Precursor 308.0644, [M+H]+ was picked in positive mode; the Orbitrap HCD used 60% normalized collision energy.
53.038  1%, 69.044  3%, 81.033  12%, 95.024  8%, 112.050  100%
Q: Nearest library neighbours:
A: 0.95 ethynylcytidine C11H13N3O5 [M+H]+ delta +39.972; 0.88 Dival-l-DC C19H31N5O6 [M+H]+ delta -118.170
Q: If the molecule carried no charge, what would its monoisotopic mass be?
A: 307.0569
Q: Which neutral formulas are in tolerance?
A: C9H14N3O7P (+0.6 ppm), C12H13N5OS2 (+3.2 ppm), C11H10ClN7O2 (-4.3 ppm); 32 CHNOPSFCl formulas within 5 ppm
Q: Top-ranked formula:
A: C9H14N3O7P
Q: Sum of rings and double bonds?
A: 5
Q: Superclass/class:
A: Nucleosides, nucleotides, and analogues > Pyrimidine nucleotides
Q: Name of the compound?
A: [(2R,3S,5R)-3-hydroxy-5-(2-hydroxy-4-iminopyrimidin-1-yl)oxolan-2-yl]methyl dihydrogen phosphate
Q: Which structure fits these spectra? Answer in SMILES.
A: Nc1ccn(C2CC(O)C(COP(=O)(O)O)O2)c(=O)n1
Q: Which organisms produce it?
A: Escherichia coli
